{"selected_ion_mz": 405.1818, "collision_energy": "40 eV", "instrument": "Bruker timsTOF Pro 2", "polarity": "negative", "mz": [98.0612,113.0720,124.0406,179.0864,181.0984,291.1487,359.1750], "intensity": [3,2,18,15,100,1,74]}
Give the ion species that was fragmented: [M+HCOO]-. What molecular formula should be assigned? C23H24N2O2. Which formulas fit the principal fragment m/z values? 359.1750 C23H23N2O2-; 181.0984 C9H13N2O2-; 124.0406 C6H6NO2-. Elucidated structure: O=C(CNC(=O)C1CC1)NCC1CC2c3ccccc3C1c1ccccc12.
